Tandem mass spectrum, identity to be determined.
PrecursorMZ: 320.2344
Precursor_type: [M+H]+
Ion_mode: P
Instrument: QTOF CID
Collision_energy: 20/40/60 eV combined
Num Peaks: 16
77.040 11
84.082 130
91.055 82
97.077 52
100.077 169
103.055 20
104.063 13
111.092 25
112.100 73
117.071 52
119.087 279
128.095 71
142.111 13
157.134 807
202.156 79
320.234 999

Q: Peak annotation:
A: 157.134 C8H17N2O+; 119.087 C9H11+; 100.077 C5H10NO+
Q: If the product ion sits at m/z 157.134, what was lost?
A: C10H13NO
Q: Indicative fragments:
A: 91.055 = benzyl/tropylium
Q: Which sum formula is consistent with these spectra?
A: C18H29N3O2
Q: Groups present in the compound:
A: amide, alcohol, tertiary amine, benzene ring, piperazine
Q: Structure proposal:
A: CC(C(=O)NC(C)c1ccccc1C)N1CCN(CCO)CC1
Q: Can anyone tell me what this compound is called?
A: 2-[4-(2-hydroxyethyl)piperazin-1-yl]-N-[1-(2-methylphenyl)ethyl]propanamide
